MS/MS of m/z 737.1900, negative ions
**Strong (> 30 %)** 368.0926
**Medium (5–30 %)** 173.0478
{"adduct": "[2M-H]-", "neutral_mass": "369.0993", "formula": "C18H16ClN5O2", "precursor_ion": "C36H31Cl2N10O4-", "smiles": "O=C(NCc1nc2cccnc2[nH]1)c1cc(N2CCCC2=O)ccc1Cl", "instrument": "Bruker timsTOF Pro 2", "collision_energy": "stepped 20/40/60 eV", "ccs": "246.0"}
